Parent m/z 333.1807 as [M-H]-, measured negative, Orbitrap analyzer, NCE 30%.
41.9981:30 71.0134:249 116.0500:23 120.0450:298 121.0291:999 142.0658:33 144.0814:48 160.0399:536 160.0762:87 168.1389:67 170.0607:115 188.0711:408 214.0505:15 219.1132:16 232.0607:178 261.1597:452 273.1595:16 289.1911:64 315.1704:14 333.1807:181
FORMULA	C18H26N2O4
FRAGMENTS	261.1597 C15H21N2O2-; 188.0711 C11H10NO2-; 160.0399 C9H6NO2-; 120.0450 C7H6NO-; 71.0134 C3H3O2-
RDBE	7
CLASS	Organic acids and derivatives > Carboxylic acids and derivatives > Amino acids, peptides, and analogues
GROUPS	carboxylic acid, amide, benzene ring
SMILES	CCCN(CCC)C(=O)C(CCC(=O)O)NC(=O)c1ccccc1
NAME	proglumide
